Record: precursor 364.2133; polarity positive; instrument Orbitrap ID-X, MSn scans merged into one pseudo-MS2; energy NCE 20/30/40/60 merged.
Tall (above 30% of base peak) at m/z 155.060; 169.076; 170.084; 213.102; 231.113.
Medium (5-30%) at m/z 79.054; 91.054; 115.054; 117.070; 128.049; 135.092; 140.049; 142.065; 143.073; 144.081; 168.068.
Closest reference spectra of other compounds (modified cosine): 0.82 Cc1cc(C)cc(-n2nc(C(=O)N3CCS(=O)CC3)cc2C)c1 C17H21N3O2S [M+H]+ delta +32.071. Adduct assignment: [M+H]+. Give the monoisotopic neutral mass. 363.2059. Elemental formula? C21H25N5O. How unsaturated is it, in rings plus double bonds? 12. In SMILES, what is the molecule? Cc1cc(C)cc(-n2nc(C(=O)N3CCCCC3c3cn[nH]c3)cc2C)c1.
